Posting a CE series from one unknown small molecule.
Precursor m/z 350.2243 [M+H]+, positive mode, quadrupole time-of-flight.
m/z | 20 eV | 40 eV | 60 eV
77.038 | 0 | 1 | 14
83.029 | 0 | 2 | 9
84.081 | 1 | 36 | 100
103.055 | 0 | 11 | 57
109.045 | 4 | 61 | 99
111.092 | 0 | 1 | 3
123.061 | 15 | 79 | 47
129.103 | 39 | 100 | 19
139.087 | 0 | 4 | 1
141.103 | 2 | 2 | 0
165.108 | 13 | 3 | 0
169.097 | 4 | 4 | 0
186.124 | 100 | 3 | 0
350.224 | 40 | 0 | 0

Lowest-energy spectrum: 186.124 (C8H16N3O2+) on top. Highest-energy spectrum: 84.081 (C5H10N+) on top.
Fragments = 186.124 C8H16N3O2+; 165.108 C11H14F+; 129.103 C6H13N2O+; 123.061 C8H8F+; 109.045 C7H6F+; 84.081 C5H10N+; 77.038 C6H5+
Formula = C19H28FN3O2
Smiles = CC(C)(C)C(NCC(=O)NC1CCCCNC1=O)c1cccc(F)c1
